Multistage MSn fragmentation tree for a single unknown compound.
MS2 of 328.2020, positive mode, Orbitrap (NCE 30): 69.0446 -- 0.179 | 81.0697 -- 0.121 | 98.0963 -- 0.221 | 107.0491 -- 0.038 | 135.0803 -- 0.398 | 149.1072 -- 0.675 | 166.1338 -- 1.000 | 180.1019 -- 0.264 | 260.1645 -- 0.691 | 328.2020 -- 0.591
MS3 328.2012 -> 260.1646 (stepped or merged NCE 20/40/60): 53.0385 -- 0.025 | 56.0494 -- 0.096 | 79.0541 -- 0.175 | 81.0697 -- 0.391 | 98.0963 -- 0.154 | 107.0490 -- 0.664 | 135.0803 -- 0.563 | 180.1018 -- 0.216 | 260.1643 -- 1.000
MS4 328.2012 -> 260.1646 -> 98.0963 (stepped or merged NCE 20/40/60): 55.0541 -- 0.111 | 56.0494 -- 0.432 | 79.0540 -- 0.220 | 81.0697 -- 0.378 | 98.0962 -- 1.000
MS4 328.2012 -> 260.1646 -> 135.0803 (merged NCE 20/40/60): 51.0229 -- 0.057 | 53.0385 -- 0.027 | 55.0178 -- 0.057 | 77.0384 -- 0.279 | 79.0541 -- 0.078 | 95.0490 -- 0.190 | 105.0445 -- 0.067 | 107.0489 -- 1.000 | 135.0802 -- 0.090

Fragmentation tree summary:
C19H26N3O2+ -(C3H4N2)-> C16H22NO2+ -(C10H10O2)-> C6H12N+
C19H26N3O2+ -(C3H4N2)-> C16H22NO2+ -(C7H11NO)-> C9H11O+
State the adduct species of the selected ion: [M+H]+
Molecular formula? C19H25N3O2
Structure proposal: C(=O)(Cc1ccc(OCC)cc1)NC1CCC(n2cccn2)CC1
